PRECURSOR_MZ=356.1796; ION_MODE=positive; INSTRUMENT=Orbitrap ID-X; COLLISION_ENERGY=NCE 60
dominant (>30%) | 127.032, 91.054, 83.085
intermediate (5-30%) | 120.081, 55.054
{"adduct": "[M+H]+", "neutral_mass": "355.1718", "formula": "C20H25N3OS", "fragments": "127.032 C5H7N2S+, 120.081 C8H10N+, 91.054 C7H7+, 83.085 C6H11+, 55.054 C4H7+", "groups": "amide, tertiary amine, benzene ring, thiazole", "smiles": "O=C(Nc1nc2c(s1)CN(Cc1ccccc1)CC2)C1CCCCC1", "name": "N-{5-BENZYL-4H,5H,6H,7H-[1,3]THIAZOLO[5,4-C]PYRIDIN-2-YL}CYCLOHEXANECARBOXAMIDE"}
